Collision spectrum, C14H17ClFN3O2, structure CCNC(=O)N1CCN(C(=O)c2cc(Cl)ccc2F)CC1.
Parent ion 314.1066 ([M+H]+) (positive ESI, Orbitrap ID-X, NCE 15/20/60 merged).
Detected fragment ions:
strong (>30%): 156.9849 [C7H3ClFO+] 243.0700 [C11H13ClFN2O+]
medium (5-30%): 200.0275 [C9H8ClFNO+]
weak (<5%): 147.0005
